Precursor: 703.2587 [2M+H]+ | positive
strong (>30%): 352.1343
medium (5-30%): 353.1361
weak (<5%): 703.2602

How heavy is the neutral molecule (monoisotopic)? 351.1253. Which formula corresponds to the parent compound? C16H21N3O4S. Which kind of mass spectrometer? Bruker timsTOF Pro 2. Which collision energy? 20 eV. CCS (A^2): 241.7.
